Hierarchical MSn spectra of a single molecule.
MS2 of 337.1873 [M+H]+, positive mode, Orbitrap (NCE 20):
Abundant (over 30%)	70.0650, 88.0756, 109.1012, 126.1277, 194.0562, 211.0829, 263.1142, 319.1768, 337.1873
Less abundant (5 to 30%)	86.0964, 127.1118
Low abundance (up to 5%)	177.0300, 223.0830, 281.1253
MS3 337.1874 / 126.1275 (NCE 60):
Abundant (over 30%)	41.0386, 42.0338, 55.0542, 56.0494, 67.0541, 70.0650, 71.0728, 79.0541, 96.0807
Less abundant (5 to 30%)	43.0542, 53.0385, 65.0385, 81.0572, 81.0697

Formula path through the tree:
C16H25N4O4+, minus C8H9N3O4 gives C8H16N+
So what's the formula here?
C16H24N4O4
Give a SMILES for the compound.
COc1ncc(NC(=O)NC2CC(C)(C)OC2(C)C)cc1C(N)=O
